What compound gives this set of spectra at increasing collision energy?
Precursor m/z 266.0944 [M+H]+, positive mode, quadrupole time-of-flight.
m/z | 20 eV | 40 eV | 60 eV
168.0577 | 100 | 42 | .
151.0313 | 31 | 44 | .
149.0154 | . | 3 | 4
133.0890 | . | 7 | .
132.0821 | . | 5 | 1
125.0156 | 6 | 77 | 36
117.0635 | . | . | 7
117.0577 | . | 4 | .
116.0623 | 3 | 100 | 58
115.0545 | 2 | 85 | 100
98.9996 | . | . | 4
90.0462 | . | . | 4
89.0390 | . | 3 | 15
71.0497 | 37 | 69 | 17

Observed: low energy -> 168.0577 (C9H11ClN+) base peak; high energy -> 115.0545 (C9H7+) base peak.
1. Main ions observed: 168.0577 C9H11ClN+; 151.0313 C9H8Cl+; 125.0156 C7H6Cl+; 116.0623 C9H8+; 115.0545 C9H7+; 89.0390 C7H5+; 71.0497 C4H7O+
2. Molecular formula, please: C14H16ClNO2
3. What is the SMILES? O=C(NC1CC1c1cccc(Cl)c1)C1CCCO1
